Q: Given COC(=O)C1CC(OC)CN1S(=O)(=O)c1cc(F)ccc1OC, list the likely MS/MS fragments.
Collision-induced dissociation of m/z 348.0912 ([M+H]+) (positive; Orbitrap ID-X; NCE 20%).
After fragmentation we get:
strong (>30%): 288.070 [C12H15FNO4S+]
medium (5-30%): 207.012 194.048 [C6H12NO4S+]
weak (<5%): 68.049 [C4H6N+] 256.043
